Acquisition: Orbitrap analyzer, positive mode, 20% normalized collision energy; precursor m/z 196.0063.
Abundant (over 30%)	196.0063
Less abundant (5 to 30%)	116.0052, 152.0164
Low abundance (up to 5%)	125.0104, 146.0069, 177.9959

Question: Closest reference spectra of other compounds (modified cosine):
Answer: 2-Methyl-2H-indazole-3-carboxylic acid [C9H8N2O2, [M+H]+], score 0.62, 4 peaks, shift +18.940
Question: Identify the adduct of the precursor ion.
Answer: [M+H]+
Question: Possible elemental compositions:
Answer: C8H5NO3S (0.0 ppm), C6H7F2NS2 (+1.2 ppm), C8H3ClFN3 (-4.8 ppm)
Question: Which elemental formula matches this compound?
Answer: C8H5NO3S
Question: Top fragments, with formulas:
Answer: 152.0164 C7H6NOS+
Question: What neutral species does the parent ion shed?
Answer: CO2 (carbon dioxide) to 152.0164
Question: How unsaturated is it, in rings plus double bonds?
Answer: 7
Question: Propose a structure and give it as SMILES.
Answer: O=C(O)c1cc2cc[nH]c(=O)c2s1
